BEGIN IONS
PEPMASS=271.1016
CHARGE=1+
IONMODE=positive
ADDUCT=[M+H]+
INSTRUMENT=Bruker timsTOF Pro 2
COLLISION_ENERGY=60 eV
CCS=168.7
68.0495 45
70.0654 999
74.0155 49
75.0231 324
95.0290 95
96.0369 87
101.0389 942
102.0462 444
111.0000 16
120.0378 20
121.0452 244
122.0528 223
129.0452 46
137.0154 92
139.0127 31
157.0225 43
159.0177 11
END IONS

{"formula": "C13H16ClFN2O", "smiles": "CC(NC(=O)C1CCCN1)c1ccc(Cl)c(F)c1"}
